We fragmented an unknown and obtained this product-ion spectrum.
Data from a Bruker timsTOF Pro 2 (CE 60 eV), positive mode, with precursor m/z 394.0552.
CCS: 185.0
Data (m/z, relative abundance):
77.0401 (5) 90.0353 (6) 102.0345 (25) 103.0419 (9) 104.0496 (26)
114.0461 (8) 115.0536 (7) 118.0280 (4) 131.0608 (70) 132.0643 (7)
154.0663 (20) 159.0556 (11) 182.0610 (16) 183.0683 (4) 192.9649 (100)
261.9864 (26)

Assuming [M+H]+, what neutral mass results? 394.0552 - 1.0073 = 393.0479 Da.
Allowing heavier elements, C20H16BrN3O fits at +0.6 ppm (RDBE 14).
Formulas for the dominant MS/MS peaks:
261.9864 C12H9BrNO+, loss of C8H8N2
182.0610 C12H8NO+, loss of C8H9BrN2
159.0556 C9H7N2O+, loss of C11H10BrN
154.0663 C11H8N+, loss of C9H9BrN2O
131.0608 C8H7N2+, loss of C12H10BrNO
104.0496 C7H6N+, loss of C13H11BrN2O
102.0345 C7H4N+, loss of C13H13BrN2O
What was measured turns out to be CN(C(=O)c1ccc(-c2ccccc2Br)n1C)c1cccc(C#N)c1, i.e. C20H16BrN3O.
